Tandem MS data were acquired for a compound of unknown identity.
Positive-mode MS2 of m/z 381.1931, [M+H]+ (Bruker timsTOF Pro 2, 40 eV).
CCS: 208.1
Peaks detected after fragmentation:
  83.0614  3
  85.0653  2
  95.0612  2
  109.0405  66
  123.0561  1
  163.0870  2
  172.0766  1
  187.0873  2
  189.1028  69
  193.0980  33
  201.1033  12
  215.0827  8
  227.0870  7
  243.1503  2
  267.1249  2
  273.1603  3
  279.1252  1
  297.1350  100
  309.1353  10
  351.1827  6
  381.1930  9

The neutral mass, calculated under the [M+H]+ assumption, is 381.1931 - 1.0073 = 380.1858 Da.
66 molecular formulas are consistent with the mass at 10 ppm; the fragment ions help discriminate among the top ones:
C14H24N10OS +0.8 ppm, 97%
C21H24N4O3 +2.6 ppm, 98%
C15H25N8O2P +5.3 ppm, 99%
Rather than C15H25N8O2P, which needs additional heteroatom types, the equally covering C21H24N4O3 is selected (+2.6 ppm, RDBE 12).
Working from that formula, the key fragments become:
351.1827 C20H23N4O2+, loss of formaldehyde (CH2O)
309.1353 C17H17N4O2+, loss of C4H8O
297.1350 C16H17N4O2+, loss of C5H8O
215.0827 C12H11N2O2+, loss of C9H14N2O
193.0980 C10H13N2O2+, loss of C11H12N2O
189.1028 C11H13N2O+, loss of C10H12N2O2
109.0405 C5H5N2O+, loss of C16H20N2O2
Everything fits Cc1nc(-c2cccc(NC(=O)c3cnn(C4CCOCC4)c3C)c2)oc1C, a C21H24N4O3 molecule.
